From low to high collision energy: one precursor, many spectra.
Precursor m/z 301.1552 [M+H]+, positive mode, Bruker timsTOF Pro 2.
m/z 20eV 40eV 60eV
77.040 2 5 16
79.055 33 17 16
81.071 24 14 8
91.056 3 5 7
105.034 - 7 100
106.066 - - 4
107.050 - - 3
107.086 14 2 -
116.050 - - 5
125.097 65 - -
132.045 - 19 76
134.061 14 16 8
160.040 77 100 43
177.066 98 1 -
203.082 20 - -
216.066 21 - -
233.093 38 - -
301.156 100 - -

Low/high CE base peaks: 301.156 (C17H21N2O3+) / 105.034 (C7H5O+).
Peak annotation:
233.093 C12H13N2O3+; 216.066 C12H10NO3+; 203.082 C11H11N2O2+; 177.066 C9H9N2O2+; 160.040 C9H6NO2+; 134.061 C8H8NO+; 132.045 C8H6NO+; 125.097 C8H13O+
Elemental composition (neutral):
C17H20N2O3
Assigned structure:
O=C(NC1CCOC2(CCC2)C1)c1cc2cc(O)ccc2[nH]1
